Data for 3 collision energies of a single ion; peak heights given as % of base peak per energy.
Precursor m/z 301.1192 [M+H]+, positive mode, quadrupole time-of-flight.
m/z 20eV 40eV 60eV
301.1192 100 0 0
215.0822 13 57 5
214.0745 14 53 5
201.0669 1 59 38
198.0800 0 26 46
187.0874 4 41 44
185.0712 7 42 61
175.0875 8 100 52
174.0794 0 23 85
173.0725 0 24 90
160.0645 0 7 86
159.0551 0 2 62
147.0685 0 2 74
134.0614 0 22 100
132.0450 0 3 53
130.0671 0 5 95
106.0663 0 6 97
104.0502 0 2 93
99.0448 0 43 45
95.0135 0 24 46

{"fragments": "215.0822 C12H11N2O2+; 214.0745 C12H10N2O2+; 201.0669 C11H9N2O2+; 198.0800 C12H10N2O+; 187.0874 C11H11N2O+; 185.0712 C11H9N2O+; 175.0875 C10H11N2O+; 174.0794 C10H10N2O+", "formula": "C16H16N2O4", "smiles": "COC(=O)C1CC1C(=O)Nc1cccc2c(=O)n(C)ccc12", "name": "methyl 2-[(2-methyl-1-oxo-1,2-dihydroisoquinolin-5-yl)carbamoyl]cyclopropane-1-carboxylate"}
